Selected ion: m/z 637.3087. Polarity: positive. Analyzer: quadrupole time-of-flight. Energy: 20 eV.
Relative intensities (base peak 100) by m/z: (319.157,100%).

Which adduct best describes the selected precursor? [2M+H]+
State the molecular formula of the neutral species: C16H19FN4O2
